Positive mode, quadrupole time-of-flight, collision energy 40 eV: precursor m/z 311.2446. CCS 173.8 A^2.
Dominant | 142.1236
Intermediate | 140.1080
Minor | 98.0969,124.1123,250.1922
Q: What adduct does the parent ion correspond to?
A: [M+H]+
Q: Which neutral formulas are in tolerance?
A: C9H30N10S (-0.8 ppm), C16H30N4O2 (+1.4 ppm), C11H31ClN8 (+4.2 ppm); 6 CHNOPSFCl formulas within 10 ppm
Q: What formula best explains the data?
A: C16H30N4O2
Q: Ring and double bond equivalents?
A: 4
Q: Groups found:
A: alcohol, tertiary amine, piperidine
Q: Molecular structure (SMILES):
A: CN(Cc1noc(C(C)(C)C)n1)CC1CCN(CCO)CC1
